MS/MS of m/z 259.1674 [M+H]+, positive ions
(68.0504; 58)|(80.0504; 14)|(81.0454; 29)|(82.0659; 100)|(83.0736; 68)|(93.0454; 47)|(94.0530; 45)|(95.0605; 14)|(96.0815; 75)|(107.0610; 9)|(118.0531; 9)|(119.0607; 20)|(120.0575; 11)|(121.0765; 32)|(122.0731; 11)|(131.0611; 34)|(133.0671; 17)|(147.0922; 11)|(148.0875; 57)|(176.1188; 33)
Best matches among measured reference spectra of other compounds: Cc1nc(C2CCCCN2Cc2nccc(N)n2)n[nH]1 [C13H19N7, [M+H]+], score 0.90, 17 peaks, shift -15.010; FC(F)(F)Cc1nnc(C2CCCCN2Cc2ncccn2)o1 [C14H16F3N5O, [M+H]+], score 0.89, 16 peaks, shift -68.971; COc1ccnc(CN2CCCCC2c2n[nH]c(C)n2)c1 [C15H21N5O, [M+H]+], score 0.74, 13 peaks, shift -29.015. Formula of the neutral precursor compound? C13H18N6. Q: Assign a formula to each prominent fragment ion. 96.0815 C6H10N+; 83.0736 C5H9N+; 82.0659 C5H8N+. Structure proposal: Cc1nc(C2CCCCN2Cc2ncccn2)n[nH]1. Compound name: 2-{[2-(5-methyl-1H-1,2,4-triazol-3-yl)piperidin-1-yl]methyl}pyrimidine. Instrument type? Bruker timsTOF Pro 2. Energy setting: 60 eV. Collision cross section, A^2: 158.7.
